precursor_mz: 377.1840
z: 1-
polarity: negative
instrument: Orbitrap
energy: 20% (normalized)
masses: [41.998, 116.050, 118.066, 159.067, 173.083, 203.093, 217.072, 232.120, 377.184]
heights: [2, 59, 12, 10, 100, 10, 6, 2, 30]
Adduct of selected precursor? [M-H]-. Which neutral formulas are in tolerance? C13H29F3N4O3S (+0.1 ppm), C19H22N8O (-1.0 ppm), C16H28F2N4O2S (+3.1 ppm), C15H30ClF3N2O3 (+4.2 ppm); 30 CHNOPSFCl formulas within 5 ppm. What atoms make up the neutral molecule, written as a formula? C19H22N8O. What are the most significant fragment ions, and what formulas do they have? 203.093 C10H11N4O-, 173.083 C9H9N4-, 159.067 C8H7N4-. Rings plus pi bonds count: 13. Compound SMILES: Cc1ccc(-c2nnn(CC(=O)NC3CCCN(c4cccnn4)C3)n2)cc1.
